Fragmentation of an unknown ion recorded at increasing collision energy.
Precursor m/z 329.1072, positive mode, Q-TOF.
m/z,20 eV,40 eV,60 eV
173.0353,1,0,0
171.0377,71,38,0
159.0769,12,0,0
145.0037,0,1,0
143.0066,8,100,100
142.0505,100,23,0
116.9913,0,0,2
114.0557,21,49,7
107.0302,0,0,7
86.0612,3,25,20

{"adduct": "[M+H]+", "fragments": "171.0377 C9H9ClF+; 159.0769 C6H11N2O3+; 142.0505 C6H8NO3+; 114.0557 C5H8NO2+; 86.0612 C4H8NO+", "formula": "C15H18ClFN2O3", "smiles": "CC(C)(NC(=O)CN1CCOCC1=O)c1cccc(Cl)c1F", "name": "N-[2-(3-chloro-2-fluorophenyl)propan-2-yl]-2-(3-oxomorpholin-4-yl)acetamide"}
